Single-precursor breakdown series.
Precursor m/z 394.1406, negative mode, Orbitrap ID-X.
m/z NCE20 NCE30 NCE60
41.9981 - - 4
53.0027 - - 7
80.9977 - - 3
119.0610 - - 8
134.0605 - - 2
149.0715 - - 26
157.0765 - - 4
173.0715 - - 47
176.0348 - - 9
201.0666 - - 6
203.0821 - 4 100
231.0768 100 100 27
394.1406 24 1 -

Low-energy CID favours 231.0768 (C12H11N2O3-), whereas high-energy CID favours 203.0821 (C11H11N2O2-).
Q: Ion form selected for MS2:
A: [M-H]-
Q: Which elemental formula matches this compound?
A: C21H21N3O5
Q: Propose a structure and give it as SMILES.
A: O=C(Nc1cnc2c(c1)COCC2)C1CC(=O)N(c2ccc3c(c2)OCCO3)C1
